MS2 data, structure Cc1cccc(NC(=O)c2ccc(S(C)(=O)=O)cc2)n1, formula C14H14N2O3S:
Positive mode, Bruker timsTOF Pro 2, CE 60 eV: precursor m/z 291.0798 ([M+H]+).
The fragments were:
m/z 121.029;1000 / 93.034;954 / 92.050;690 / 65.039;546 / 104.026;390 / 92.026;377 / 77.039;204 / 76.031;184 / 78.047;108 / 183.092;65 / 109.012;57 / 79.054;56 / 120.022;53 / 110.019;49 / 81.034;43 / 91.055;40.
CCS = 171.5
